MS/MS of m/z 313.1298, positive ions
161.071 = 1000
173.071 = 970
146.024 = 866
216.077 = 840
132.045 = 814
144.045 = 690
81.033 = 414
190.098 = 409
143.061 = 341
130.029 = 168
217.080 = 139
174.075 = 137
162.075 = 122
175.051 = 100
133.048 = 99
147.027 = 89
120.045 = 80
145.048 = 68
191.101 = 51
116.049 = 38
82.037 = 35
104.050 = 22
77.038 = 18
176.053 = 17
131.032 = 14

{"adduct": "[M+H]+", "neutral_mass": "312.1222", "formula": "C16H16N4O3", "precursor_ion": "C16H17N4O3+", "fragments": "216.077 C11H10N3O2+, 173.071 C10H9N2O+, 161.071 C9H9N2O+, 144.045 C9H6NO+, 81.033 C5H5O+", "rdbe": "11", "smiles": "Cn1c(CNC(=O)NCc2ccco2)nc2ccccc2c1=O", "instrument": "Bruker timsTOF Pro 2", "collision_energy": "40 eV", "ccs": "171.7"}
